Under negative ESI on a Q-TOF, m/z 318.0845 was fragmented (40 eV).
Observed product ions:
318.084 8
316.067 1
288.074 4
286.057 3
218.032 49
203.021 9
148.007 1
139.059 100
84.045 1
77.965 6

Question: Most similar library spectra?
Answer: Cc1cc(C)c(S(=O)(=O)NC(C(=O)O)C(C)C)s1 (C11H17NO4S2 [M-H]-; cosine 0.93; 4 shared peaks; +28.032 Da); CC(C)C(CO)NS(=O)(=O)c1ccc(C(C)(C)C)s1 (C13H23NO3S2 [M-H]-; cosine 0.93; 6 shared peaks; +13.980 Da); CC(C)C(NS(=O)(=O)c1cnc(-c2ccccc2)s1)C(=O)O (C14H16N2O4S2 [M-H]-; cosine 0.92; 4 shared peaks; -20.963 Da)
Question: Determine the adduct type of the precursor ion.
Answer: [M-H]-
Question: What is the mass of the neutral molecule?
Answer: 319.0912
Question: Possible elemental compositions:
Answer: C13H21NO4S2 (+1.8 ppm), C12H16F2N3O3P (+6.4 ppm), C17H13N5S (+8.2 ppm); 60 CHNOPSFCl formulas within 10 ppm
Question: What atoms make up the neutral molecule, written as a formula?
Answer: C13H21NO4S2
Question: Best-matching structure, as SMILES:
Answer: CC(C)(C)c1ccc(S(=O)(=O)NCC2(CO)COC2)s1
